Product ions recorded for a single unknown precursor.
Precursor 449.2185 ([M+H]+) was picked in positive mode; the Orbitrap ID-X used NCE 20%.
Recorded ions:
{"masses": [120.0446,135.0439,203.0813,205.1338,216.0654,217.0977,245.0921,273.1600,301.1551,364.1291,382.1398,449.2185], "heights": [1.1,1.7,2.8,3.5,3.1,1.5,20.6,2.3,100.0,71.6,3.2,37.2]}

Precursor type [M+H]+; M(neutral) = 449.2185 - 1.0073 = 448.2112 Da.
Mass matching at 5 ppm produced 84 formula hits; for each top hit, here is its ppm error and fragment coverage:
C25H28N4O4 +0.4 ppm, 98%
C18H28N10O2S -1.2 ppm, 98%
C19H34Cl2N6O2 -1.8 ppm, 95%
C20H29ClN8O2 +2.3 ppm, 98%
Result: C25H28N4O4 (+0.4 ppm, RDBE 14). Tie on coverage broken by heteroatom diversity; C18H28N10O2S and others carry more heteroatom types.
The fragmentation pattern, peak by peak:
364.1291 C20H18N3O4+, loss of piperidine (C5H11N)
245.0921 C13H13N2O3+, loss of C12H16N2O
216.0654 C12H10NO3+, loss of C13H19N3O
205.1338 C12H17N2O+, loss of C13H12N2O3
Spectrum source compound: COc1ccccc1-c1noc(CCCC(=O)Nc2ccc(C(=O)N3CCCCC3)cc2)n1, C25H28N4O4.
